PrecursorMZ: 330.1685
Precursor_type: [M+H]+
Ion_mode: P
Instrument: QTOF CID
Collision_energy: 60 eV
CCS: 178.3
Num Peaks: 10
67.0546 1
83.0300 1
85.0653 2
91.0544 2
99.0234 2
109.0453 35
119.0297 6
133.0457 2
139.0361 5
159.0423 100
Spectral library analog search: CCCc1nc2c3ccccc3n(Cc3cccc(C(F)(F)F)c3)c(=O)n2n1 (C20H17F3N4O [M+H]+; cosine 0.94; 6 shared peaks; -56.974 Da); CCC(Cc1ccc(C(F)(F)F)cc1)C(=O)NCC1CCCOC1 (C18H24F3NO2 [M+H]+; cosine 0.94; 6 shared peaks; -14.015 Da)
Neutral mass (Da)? 329.1603
What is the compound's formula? C17H22F3NO2
Identify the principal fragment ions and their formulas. 159.0423 C8H6F3+, 109.0453 C7H6F+
Enter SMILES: CCCC(NC(=O)C1CCOCC1)c1cccc(C(F)(F)F)c1
